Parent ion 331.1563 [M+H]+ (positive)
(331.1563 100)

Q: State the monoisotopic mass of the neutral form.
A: 330.1492
Q: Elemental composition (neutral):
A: C17H19FN4O2
Q: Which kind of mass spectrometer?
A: Orbitrap ID-X
Q: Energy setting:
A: NCE 20
